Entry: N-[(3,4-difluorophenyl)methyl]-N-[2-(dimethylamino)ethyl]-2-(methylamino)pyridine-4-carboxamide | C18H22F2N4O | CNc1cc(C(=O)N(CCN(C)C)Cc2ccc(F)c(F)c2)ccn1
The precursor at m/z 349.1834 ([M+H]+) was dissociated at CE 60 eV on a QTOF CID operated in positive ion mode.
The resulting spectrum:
MZ	norm. int.
80.0506	3
101.0207	10
107.0302	5
127.0362	100
CCS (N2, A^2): 185.4
